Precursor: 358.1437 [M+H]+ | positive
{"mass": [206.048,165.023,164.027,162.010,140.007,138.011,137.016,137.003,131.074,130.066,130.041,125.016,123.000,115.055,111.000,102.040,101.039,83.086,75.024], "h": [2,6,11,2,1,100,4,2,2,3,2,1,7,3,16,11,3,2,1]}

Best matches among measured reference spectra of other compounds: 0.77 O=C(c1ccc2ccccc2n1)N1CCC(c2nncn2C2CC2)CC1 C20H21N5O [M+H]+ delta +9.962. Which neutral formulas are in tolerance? C11H19F4N7S (+1.5 ppm), C18H20ClN5O (+2.2 ppm), C18H22F3NOS (-2.8 ppm), C9H21F2N9S2 (+9.8 ppm); 72 CHNOPSFCl formulas within 10 ppm. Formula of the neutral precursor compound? C18H20ClN5O. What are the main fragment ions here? 111.000 C6H4Cl+. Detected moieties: benzene ring, aryl chloride. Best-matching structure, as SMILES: n1c(Cn2nnc(-c3ccc(Cl)cc3)c2C)noc1C1CCCCC1. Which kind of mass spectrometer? Bruker timsTOF Pro 2. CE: 60 eV. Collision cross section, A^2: 190.3.
